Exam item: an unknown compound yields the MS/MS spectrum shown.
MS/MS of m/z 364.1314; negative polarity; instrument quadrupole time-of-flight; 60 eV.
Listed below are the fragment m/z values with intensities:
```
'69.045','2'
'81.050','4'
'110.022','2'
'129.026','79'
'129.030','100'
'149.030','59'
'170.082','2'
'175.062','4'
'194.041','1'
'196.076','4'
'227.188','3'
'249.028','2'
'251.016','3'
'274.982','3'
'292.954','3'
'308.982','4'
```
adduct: [M-H]-
formula: C15H22F3N3O2S
smiles: C1C2CCC(C)(C1NS(=O)(=O)c1cnn(CC(F)(F)F)c1)C2(C)C
